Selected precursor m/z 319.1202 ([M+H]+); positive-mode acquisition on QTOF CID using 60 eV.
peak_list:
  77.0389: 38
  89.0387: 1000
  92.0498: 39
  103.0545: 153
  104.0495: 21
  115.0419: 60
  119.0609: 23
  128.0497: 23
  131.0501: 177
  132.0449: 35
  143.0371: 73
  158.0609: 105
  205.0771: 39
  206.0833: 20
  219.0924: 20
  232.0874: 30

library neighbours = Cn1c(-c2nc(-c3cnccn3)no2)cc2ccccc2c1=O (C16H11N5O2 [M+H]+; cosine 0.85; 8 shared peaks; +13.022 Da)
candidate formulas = C10H16ClFN8O (+3.0 ppm), C18H14N4O2 (+3.9 ppm), C15H20F2O3S (+8.8 ppm), C9H24Cl2N6S (-9.7 ppm); 59 CHNOPSFCl formulas within 10 ppm
formula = C18H14N4O2
fragments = 158.0609 C10H8NO+, 115.0419 C8H5N+, 92.0498 C6H6N+
groups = benzene ring; pyridine
smiles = Cc1cccnc1-c1noc(-c2cc3ccccc3c(=O)n2C)n1
